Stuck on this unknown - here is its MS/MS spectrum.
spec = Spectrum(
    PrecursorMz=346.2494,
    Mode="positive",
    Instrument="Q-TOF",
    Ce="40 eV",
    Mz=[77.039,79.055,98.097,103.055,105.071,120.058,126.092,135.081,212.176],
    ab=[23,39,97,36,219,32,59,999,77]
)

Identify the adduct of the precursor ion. [M+H]+
Ion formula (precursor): C20H32N3O2+
Hallmark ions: 77.039 = phenyl
Assigned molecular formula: C20H31N3O2
Count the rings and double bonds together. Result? 7
Can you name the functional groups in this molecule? amide; methoxy; tertiary amine; benzene ring; piperidine; piperazine
Predicted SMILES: COc1ccccc1C(C)N1CCN(C(=O)C2CCCN(C)C2)CC1
